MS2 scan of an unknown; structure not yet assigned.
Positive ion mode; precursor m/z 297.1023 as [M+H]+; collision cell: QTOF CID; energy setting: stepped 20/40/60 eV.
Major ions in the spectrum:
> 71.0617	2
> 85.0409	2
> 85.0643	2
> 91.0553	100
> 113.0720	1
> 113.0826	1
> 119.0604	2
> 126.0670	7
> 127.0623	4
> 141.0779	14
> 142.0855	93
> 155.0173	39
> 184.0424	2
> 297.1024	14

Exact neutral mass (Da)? 296.0943. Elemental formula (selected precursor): C12H17N4O3S+. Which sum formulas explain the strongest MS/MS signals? 155.0173 C7H7O2S+, 141.0779 C5H9N4O+, 127.0623 C4H7N4O+, 126.0670 C5H8N3O+, 91.0553 C7H7+. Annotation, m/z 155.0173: C7H7O2S+. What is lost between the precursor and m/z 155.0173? C5H10N4O. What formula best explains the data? C12H16N4O3S. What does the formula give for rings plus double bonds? 7. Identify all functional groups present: aniline nitrogen; sulfonamide; benzene ring. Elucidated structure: c1cc(S(=O)(=O)NCc2nc(N(C)C)no2)ccc1C.
